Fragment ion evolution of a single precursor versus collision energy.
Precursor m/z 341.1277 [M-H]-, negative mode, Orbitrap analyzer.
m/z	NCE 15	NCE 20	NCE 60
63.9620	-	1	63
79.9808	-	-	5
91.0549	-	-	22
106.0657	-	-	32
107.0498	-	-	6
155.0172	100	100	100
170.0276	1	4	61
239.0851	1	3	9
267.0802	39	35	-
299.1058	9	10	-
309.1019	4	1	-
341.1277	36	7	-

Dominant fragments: 170.0276 C7H8NO2S-; 155.0172 C7H7O2S-; 91.0549 C7H7-; 63.9620 O2S-. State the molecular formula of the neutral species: C14H22N4O4S. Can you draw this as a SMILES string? COC(=O)C(CCCN=C(N)N)NS(=O)(=O)c1ccc(C)cc1. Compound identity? Tame.
